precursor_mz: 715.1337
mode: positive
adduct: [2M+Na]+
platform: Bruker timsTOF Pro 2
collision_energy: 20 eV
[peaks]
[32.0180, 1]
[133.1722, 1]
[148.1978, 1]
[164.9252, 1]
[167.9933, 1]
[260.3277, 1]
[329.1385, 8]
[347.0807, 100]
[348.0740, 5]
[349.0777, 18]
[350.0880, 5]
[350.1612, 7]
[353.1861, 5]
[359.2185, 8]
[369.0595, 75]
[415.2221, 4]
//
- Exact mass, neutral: 346.0720
- Neutral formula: C17H15ClN2O4
